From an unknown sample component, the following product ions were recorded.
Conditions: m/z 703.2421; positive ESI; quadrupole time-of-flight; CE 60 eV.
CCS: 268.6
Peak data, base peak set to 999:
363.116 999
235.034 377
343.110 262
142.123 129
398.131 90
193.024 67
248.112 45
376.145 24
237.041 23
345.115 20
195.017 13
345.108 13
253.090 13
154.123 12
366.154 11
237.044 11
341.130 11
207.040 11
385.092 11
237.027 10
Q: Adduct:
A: [2M+Na]+
Q: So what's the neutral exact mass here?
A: 340.1257
Q: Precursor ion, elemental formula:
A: C32H42F2N4NaO6S2+
Q: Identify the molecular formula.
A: C16H21FN2O3S
Q: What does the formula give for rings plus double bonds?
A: 7
Q: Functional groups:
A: amide, benzene ring
Q: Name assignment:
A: N-[dimethyl(oxo)-lambda6-sulfanylidene]-4-(4-fluorocyclohexaneamido)benzamide
Q: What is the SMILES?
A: CS(C)(=O)=NC(=O)c1ccc(NC(=O)C2CCC(F)CC2)cc1
